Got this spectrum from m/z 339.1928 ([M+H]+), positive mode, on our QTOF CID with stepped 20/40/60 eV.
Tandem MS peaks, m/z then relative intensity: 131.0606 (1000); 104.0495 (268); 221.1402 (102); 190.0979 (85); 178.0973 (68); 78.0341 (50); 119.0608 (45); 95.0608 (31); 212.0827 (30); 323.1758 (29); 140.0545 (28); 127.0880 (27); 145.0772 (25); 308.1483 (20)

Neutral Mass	338.1855
Precursor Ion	C18H23N6O+
Fragments	221.1402 C11H17N4O+, 190.0979 C10H12N3O+, 178.0973 C9H12N3O+, 131.0606 C8H7N2+, 119.0608 C7H7N2+, 104.0495 C7H6N+, 95.0608 C5H7N2+, 78.0341 C5H4N+
Formula	C18H22N6O
Rdbe	11
Groups	lactam; secondary amine; pyridine; pyrazole
Smiles	CN1C(=O)CCC(NCc2cnn3ccccc23)C1c1ccnn1C
